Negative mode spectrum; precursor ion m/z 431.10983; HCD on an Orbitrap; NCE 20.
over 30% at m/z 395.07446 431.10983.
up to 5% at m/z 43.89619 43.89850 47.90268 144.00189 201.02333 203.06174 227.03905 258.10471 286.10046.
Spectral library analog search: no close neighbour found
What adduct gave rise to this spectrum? [M-H]-
Formulas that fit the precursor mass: C21H19ClF2N4O2 (+1.5 ppm), C16H24F3O8P (+2.4 ppm), C12H23F6N4O2PS (-2.9 ppm), C19H23F3N2O2S2 (+4.2 ppm), C16H19ClF6N4O (+4.5 ppm); 137 CHNOPSFCl formulas within 5 ppm
Which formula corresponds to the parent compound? C21H19ClF2N4O2
Connectivity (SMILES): O=C(CN1CCC2(CC1)N=C(c1cccc(F)c1)C(=O)N2)Nc1ccc(F)c(Cl)c1
